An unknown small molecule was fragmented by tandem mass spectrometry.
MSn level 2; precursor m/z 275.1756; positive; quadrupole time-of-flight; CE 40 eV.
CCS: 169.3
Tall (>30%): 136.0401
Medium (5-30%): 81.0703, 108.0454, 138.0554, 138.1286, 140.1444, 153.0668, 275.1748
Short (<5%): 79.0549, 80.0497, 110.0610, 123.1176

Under [M+H]+, neutral M equals 275.1756 - 1.0073 = 274.1683 Da.
Even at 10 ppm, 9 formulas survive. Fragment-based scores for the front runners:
C16H22N2O2 +0.7 ppm, 100%
C9H22N8S -1.8 ppm, 81%
C11H23ClN6 +3.8 ppm, 98%
With C16H22N2O2, the peak at m/z 110.0610 becomes C6H8NO+; with C11H23ClN6 it stays unassigned.
C16H22N2O2 (+0.7 ppm, RDBE 7) gives the best fit to the product ions.
Formulas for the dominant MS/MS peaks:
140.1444 C9H18N+, loss of C7H5NO2
138.1286 C9H16N+, loss of C7H7NO2
136.0401 C7H6NO2+, loss of C9H17N
108.0454 C6H6NO+, loss of C10H17NO
81.0703 C6H9+, loss of C10H14N2O2
Verdict: C1CCC2CC(C)N(C(=O)c3c[nH]c(=O)cc3C)C2C1 (formula C16H22N2O2).
